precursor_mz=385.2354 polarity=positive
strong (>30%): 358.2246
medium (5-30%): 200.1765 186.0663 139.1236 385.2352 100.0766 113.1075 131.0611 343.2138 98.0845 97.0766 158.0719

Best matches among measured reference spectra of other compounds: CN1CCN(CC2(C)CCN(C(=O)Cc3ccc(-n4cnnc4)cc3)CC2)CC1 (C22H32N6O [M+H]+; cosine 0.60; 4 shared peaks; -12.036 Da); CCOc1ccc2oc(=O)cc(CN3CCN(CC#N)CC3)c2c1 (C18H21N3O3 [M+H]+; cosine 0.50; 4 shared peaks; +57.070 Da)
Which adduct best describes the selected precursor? [M+H]+
Candidate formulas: C20H28N6O2 (+2.0 ppm), C25H30F2O (+4.3 ppm), C12H33ClN10S (-4.6 ppm); 51 CHNOPSFCl formulas within 10 ppm
Molecular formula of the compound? C20H28N6O2
Neutral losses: CHN (hydrogen cyanide) to 358.2246
What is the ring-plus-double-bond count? 10
Proposed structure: CN1CCN(CC2CN(C(=O)Cc3ccc(-n4cnnc4)cc3)CCO2)CC1
Instrument: Bruker timsTOF Pro 2
Energy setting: 40 eV
CCS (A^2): 181.6
